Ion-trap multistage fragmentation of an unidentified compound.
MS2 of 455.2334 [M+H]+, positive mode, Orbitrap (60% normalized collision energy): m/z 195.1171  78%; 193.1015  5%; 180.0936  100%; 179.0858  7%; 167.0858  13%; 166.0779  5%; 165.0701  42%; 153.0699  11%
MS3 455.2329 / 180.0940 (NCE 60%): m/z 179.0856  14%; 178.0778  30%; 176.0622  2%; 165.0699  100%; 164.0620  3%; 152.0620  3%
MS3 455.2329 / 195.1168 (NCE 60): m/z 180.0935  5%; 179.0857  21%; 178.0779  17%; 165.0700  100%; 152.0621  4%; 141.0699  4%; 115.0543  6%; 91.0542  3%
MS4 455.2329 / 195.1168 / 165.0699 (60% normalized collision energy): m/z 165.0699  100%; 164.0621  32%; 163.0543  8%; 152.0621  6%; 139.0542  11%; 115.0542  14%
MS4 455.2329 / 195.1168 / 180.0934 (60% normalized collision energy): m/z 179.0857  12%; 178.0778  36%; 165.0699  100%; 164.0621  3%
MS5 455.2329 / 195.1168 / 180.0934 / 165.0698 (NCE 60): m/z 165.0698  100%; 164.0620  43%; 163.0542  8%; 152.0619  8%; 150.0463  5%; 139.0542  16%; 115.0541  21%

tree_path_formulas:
C29H31N2O3+, minus C15H19N2O3 gives C14H12+
C29H31N2O3+, minus C14H16N2O3 gives C15H15+, minus C2H6 gives C13H9+
C29H31N2O3+, minus C14H16N2O3 gives C15H15+, minus CH3 gives C14H12+, minus CH3 gives C13H9+
Chemical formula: C29H30N2O3. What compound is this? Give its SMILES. c1(C)noc(C)c1COc1ccc(CC(=O)NC(c2ccccc2)c2ccc(C)cc2C)cc1.
